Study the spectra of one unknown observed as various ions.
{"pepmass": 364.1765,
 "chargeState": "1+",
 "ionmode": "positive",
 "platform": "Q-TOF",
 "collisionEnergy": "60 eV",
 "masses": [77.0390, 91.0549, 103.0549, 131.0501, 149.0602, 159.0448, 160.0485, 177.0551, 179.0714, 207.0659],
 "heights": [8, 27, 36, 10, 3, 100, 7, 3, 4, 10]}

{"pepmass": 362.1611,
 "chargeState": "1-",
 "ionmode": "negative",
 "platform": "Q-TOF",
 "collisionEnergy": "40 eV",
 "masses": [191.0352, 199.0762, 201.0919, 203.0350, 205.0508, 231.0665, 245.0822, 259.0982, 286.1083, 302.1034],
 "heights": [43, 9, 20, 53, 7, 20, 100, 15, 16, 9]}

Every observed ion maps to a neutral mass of 363.1692 from 364.1765 as [M+H]+, 363.1684 from 362.1611 as [M-H]-.
Neutral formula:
C19H25NO6
Fragment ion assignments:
from the [M-H]- precursor, 286.1083 C16H16NO4-; 245.0822 C14H13O4-; 231.0665 C13H11O4-; 201.0919 C13H13O2-; 191.0352 C10H7O4-
Give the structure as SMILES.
CCONC(=O)CCC(C)=CCc1c(O)c2c(c(C)c1OC)COC2=O
